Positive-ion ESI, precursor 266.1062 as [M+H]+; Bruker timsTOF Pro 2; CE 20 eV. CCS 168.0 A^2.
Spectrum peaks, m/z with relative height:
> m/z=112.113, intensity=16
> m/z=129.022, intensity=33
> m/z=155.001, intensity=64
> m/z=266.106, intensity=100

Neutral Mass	265.0982
Candidate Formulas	C6H15F4N5S (+1.9 ppm), C13H16ClN3O (+2.8 ppm), C8H16ClF4N3 (+7.7 ppm), C16H12FN3 (-9.8 ppm); 20 CHNOPSFCl formulas within 10 ppm
Formula	C13H16ClN3O
Smiles	O=C(Nc1cncc(Cl)c1)NC12CCC(CC1)C2
